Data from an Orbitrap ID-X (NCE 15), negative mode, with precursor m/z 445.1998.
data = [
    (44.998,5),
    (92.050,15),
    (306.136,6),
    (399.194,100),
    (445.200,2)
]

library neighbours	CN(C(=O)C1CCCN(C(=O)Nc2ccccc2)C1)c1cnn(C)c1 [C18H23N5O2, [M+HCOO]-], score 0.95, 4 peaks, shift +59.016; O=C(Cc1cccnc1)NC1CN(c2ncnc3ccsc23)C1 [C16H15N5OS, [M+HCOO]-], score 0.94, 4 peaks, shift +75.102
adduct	[M+HCOO]-
candidate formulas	C23H24N6O (+1.1 ppm), C16H34Cl2N4O3 (+2.0 ppm), C19H32N2O5S (-4.0 ppm); 45 CHNOPSFCl formulas within 5 ppm
formula	C23H24N6O
neutral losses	CH2O2 (formic acid from the adduct) to 399.194
smiles	O=C(Nc1ccccc1)N1CCC(Nc2nc(-c3cccnc3)nc3c2CCC3)C1
